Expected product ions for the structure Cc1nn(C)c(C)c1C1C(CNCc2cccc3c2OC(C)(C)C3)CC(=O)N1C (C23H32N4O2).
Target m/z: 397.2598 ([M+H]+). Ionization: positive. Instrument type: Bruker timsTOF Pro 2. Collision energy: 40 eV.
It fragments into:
picco 91.0546: 3 | picco 119.0496: 18 | picco 161.0968: 100 | picco 208.1450: 7
